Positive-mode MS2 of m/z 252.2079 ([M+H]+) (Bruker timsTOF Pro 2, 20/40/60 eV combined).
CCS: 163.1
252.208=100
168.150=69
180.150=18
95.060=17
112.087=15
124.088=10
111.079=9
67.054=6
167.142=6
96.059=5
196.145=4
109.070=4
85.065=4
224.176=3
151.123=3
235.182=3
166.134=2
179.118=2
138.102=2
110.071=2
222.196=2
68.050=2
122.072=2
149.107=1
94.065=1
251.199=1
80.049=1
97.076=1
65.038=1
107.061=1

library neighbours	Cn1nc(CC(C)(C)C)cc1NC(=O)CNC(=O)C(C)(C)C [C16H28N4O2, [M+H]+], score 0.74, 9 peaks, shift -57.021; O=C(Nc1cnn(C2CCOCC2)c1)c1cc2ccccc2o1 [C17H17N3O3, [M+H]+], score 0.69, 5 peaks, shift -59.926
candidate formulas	C11H26FN3O2 (-1.1 ppm), C14H25N3O (+3.4 ppm), C7H22FN9 (+9.6 ppm)
formula	C14H25N3O
rdbe	4
groups	pyrazole
smiles	CCc1c(NC2CCOCC2)cnn1CC(C)C
